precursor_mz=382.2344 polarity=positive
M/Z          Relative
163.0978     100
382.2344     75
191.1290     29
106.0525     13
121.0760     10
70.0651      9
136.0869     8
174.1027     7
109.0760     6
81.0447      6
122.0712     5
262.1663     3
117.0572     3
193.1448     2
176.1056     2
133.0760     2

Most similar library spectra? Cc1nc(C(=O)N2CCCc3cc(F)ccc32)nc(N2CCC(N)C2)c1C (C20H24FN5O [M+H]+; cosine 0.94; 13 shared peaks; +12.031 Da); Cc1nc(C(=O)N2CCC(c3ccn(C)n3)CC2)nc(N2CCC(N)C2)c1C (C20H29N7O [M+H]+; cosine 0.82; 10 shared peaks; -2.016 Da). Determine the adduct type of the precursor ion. [M+H]+. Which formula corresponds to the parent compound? C20H27N7O. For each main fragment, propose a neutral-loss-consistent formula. 191.1290 C10H15N4+, 163.0978 C8H11N4+, 121.0760 C7H9N2+, 106.0525 C6H6N2+, 70.0651 C4H8N+. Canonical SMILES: Cc1nc(C(=O)N2CCn3nc(C4CC4)cc3C2)nc(N2CCC(N)C2)c1C. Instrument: Orbitrap ID-X, MSn scans merged into one pseudo-MS2. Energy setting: merged NCE 15/20/40/45/60.
